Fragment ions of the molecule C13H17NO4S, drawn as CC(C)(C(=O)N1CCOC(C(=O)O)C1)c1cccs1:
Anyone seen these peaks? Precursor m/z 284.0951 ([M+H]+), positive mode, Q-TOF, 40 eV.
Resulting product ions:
+++ (above 30% of base peak): 125.043
++ (5-30%): 97.011; 85.011
+ (below 5%): 172.097
